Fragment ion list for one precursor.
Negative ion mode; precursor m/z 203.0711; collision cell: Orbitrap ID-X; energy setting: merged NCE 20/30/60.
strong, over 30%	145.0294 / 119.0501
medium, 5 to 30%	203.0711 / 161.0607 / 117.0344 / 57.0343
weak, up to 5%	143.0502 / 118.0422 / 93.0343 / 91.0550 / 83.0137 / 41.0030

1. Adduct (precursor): [M-H]-
2. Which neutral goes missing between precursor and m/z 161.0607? C2H2O
3. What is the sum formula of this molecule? C12H12O3
4. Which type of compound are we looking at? Benzene and substituted derivatives / Styrenes
5. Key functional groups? ketone, phenol, benzene ring
6. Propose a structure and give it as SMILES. CC(=O)C=C(O)C=Cc1ccc(O)cc1
